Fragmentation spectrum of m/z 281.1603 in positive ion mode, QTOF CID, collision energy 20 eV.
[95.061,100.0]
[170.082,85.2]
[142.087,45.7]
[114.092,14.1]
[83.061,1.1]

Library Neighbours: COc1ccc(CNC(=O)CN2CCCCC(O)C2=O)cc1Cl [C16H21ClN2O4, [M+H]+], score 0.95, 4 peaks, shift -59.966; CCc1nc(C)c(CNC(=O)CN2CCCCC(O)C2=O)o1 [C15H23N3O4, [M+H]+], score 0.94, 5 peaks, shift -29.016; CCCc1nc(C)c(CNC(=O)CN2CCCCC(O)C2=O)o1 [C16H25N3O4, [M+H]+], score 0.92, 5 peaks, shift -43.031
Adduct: [M+H]+
Formula: C13H20N4O3
Fragments: 170.082 C8H12NO3+, 142.087 C7H12NO2+, 114.092 C6H12NO+, 95.061 C5H7N2+
Smiles: Cn1cc(CNC(=O)CN2CCCCC(O)C2=O)cn1
Name: 2-(3-hydroxy-2-oxoazepan-1-yl)-N-[(1-methyl-1H-pyrazol-4-yl)methyl]acetamide
